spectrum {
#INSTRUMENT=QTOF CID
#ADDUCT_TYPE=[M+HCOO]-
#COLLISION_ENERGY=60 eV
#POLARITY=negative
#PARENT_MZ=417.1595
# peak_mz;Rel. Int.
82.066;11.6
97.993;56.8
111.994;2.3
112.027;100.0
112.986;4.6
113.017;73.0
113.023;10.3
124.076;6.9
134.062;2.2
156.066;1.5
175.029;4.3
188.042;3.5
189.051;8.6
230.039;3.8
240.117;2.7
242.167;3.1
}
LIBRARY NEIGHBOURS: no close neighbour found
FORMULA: C19H24N4O2S
FRAGMENTS: 242.167 C15H20N3-; 230.039 C11H8N3OS-; 189.051 C10H9N2S-; 188.042 C10H8N2S-; 124.076 C7H10NO-; 113.017 C4H5N2S-; 112.027 C4H4N2O2-; 82.066 C5H8N-
GROUPS: amide; thioether; benzene ring; imidazole
SMILES: C(=C)(CC)CN(CC(=O)NC)C(=O)c1cccc(-n2ccnc2SC)c1
NAME: N-methyl-2-[N-(2-methylidenebutyl)-1-{3-[2-(methylsulfanyl)-1H-imidazol-1-yl]phenyl}formamido]acetamide
